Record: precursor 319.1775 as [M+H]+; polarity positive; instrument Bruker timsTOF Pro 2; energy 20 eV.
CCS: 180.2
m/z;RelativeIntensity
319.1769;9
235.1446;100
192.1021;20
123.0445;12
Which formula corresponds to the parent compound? C16H22N4O3. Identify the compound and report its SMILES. Cc1cc(C(=O)NC2CCN(Cc3nnc(C)o3)CC2)c(C)o1.
